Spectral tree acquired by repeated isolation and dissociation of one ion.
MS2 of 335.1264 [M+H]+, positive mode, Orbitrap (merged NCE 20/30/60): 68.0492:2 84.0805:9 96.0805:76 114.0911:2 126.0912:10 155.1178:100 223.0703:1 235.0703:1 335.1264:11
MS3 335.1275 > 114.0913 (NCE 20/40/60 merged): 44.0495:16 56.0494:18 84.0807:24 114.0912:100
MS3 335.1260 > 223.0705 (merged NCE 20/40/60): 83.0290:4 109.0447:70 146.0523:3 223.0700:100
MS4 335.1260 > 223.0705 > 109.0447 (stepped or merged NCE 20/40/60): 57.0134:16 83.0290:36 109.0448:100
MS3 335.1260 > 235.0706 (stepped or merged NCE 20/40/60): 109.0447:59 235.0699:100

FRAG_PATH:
C16H20ClN4O2+ -(C10H8ClN3O)-> C6H12NO+
Q: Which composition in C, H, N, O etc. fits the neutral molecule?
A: C16H19ClN4O2
Q: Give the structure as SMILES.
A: CC(=O)NC1CCCN(Cc2nc(-c3ccc(Cl)cc3)no2)C1
